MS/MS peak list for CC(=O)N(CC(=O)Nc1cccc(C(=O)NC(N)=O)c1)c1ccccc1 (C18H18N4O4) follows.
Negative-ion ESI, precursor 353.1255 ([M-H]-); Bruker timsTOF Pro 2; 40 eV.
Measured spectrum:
>30%: 135.057 [C7H7N2O-]; 268.110 [C15H14N3O2-]. 5-30%: 161.036 [C8H5N2O2-]; 132.046 [C8H6NO-]; 92.051 [C6H6N-]; 211.089. <5%: 225.105 [C14H13N2O-]; 147.056 [C8H7N2O-]; 174.056 [C10H8NO2-].
CCS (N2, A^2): 189.8
